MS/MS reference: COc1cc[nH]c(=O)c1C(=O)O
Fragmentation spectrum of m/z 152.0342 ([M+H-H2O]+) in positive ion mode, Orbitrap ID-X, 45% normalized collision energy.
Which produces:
41.0384:20%, 42.0099:18%, 54.0098:26%
56.0492:100%, 67.0175:84%, 68.9968:26%
69.0206:45%, 78.0335:36%, 83.0123:17%
87.0312:25%, 92.0128:17%, 93.0206:47%
94.0284:27%, 99.0311:36%, 109.0155:61%
152.0340:32%
